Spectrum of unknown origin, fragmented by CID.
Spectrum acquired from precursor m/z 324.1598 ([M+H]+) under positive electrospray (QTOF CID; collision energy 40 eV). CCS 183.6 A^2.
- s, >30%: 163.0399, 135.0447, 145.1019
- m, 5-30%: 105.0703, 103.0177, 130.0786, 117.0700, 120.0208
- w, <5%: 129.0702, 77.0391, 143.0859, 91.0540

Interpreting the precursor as [M+H]+ gives M = 324.1598 - 1.0073, i.e. 323.1525 Da.
10 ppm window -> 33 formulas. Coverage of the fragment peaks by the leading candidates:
C13H21N7OS -0.9 ppm, 100%
C20H21NO3 +1.2 ppm, 100%
C17H22FNO4 -2.4 ppm, 100%
Parsimony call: C20H21NO3 (+1.2 ppm, RDBE 11) beats C13H21N7OS, which covers the fragments equally but needs more heteroatom kinds.
Formulas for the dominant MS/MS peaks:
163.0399 C9H7O3+, loss of C11H15N
145.1019 C11H13+, loss of C9H9NO3
135.0447 C8H7O2+, loss of C12H15NO
105.0703 C8H9+, loss of C12H13NO3
103.0177 C7H3O+, loss of C13H19NO2
Bond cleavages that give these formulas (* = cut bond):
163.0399 *C(=O)c1ccc(C(=O)OC)cc1
145.1019 *C(c1ccc(C)cc1)C1CC1
135.0447 *c1ccc(C(=O)OC)cc1
105.0703 *C(*)c1ccc(C)cc1
These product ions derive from COC(=O)c1ccc(C(=O)NC(c2ccc(C)cc2)C2CC2)cc1, molecular formula C20H21NO3.
